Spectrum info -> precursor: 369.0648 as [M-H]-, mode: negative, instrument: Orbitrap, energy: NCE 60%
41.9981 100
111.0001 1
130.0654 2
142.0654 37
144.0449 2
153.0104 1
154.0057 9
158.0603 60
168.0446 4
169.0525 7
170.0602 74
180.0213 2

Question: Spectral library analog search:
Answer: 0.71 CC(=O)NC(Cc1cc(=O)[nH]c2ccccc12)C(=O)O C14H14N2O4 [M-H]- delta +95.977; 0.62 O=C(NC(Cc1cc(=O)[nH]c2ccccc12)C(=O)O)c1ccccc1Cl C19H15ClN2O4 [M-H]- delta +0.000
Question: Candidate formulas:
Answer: C10H16F6N4S2 (+0.1 ppm), C19H15ClN2O4 (+0.1 ppm), C17H17ClF2N2OS (+0.7 ppm); 78 CHNOPSFCl formulas within 5 ppm
Question: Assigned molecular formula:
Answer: C19H15ClN2O4
Question: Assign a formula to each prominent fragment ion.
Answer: 41.9981 CNO-
Question: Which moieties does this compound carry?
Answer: carboxylic acid; amide; benzene ring; pyridine; aryl chloride
Question: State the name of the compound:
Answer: rebamipide
Question: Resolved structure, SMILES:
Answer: O=C(NC(Cc1cc(=O)[nH]c2ccccc12)C(=O)O)c1ccc(Cl)cc1
